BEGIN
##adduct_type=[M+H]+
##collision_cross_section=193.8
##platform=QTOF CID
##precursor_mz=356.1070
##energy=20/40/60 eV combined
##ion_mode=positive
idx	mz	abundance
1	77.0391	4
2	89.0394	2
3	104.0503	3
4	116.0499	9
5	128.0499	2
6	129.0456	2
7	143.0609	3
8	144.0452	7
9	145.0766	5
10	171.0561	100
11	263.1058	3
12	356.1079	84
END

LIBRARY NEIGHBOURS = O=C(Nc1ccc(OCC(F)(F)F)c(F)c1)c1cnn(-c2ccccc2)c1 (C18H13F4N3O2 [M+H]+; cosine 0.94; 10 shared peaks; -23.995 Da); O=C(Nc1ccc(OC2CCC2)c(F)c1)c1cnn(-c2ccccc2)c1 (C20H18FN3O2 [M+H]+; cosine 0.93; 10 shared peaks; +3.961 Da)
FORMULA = C18H17N3O3S
PRECURSOR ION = C18H18N3O3S+
DIAGNOSTIC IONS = 77.0391 = phenyl
SMILES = CCS(=O)(=O)c1ccc(NC(=O)c2cnn(-c3ccccc3)c2)cc1
